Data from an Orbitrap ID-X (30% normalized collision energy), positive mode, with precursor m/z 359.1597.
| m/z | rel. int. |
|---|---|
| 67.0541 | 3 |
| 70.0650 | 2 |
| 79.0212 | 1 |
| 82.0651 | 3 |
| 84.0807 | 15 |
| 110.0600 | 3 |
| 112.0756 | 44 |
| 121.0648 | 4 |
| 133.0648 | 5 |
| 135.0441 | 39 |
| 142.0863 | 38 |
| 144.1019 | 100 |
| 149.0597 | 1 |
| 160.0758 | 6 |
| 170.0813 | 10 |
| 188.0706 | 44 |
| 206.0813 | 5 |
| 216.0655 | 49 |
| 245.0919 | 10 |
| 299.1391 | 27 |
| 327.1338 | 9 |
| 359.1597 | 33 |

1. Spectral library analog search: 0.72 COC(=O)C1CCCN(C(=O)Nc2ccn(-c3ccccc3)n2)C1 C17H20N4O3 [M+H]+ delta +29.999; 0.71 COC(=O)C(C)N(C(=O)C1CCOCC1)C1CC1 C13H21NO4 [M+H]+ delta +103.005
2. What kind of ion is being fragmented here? [M+H]+
3. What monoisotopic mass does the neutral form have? 358.1529
4. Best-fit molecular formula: C19H22N2O5
5. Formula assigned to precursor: C19H23N2O5+
6. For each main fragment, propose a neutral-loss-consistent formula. 216.0655 C12H10NO3+, 144.1019 C7H14NO2+, 112.0756 C6H10NO+
7. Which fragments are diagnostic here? 84.0807 = tetrahydropyridinium (piperidine type)
8. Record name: Methyl 1-(2-(5-(4-methoxyphenyl)isoxazol-3-yl)acetyl)piperidine-4-carboxylate
9. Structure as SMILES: COC(=O)C1CCN(C(=O)Cc2cc(-c3ccc(OC)cc3)on2)CC1
